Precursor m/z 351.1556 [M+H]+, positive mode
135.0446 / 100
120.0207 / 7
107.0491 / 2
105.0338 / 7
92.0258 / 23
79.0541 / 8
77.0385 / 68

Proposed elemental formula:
C17H22N2O6
Which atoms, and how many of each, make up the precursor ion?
C17H23N2O6+
Structure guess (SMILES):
COc1ccccc1C(=O)N1CCOC(CN(CC(=O)O)C(C)=O)C1
Instrument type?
Bruker timsTOF Pro 2
Which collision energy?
60 eV
Collision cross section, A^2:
177.9
